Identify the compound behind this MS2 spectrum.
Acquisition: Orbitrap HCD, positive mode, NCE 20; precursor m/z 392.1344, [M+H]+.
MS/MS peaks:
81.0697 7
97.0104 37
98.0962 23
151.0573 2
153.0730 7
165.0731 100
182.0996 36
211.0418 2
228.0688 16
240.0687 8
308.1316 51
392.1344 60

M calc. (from [M+H]+): 392.1344 - 1.0073 = 391.1271 Da
Mass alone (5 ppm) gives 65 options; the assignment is C20H25NO3S2, error -1.2 ppm, RDBE 9.
Here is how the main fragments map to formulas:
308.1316 C16H22NO3S+, loss of C4H4S
240.0687 C11H14NO3S+, loss of C9H12S
228.0688 C10H14NO3S+, loss of C10H12S
182.0996 C10H16NS+, loss of C10H10O3S
165.0731 C10H13S+, loss of C10H13NO3S
153.0730 C9H13S+, loss of C11H13NO3S
98.0962 C6H12N+, loss of C14H14O3S2
97.0104 C5H5S+, loss of C15H21NO3S
81.0697 C6H9+, loss of C14H17NO3S2
Fragments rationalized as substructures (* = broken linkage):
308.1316 *C1(CNC(=O)CCc2ccc(S(C)(=O)=O)cc2)CCCC1
240.0687 *CNC(=O)CCc1ccc(S(C)(=O)=O)cc1
228.0688 *NC(=O)CCc1ccc(S(C)(=O)=O)cc1
182.0996 *NCC1(c2cccs2)CCCC1
Hence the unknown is c1cc(CCC(=O)NCC2(c3cccs3)CCCC2)ccc1S(C)(=O)=O, corresponding to C20H25NO3S2.
